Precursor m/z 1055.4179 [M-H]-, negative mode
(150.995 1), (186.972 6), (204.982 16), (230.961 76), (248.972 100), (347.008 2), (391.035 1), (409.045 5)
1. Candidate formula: C52H74Cl2O18
2. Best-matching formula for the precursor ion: C52H73Cl2O18-
3. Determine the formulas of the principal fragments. 409.045 C16H19Cl2O8-, 248.972 C9H7Cl2O4-, 230.961 C9H5Cl2O3-, 204.982 C8H7Cl2O2-, 186.972 C8H5Cl2O-
4. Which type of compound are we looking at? Phenylpropanoids and polyketides / Macrolides and analogues
5. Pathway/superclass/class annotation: Polyketides > Macrolides
6. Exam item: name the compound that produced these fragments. Fidaxomicin
7. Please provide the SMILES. CCc1c(Cl)c(O)c(Cl)c(O)c1C(=O)OC1C(C)OC(OCC2=CC=CCC(O)C(C)=CC(CC)C(OC3OC(C)(C)C(OC(=O)C(C)C)C(O)C3O)C(C)=CC(C)=CCC(C(C)O)OC2=O)C(OC)C1O
8. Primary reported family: Micromonosporaceae
9. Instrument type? Orbitrap ID-X
10. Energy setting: NCE 30
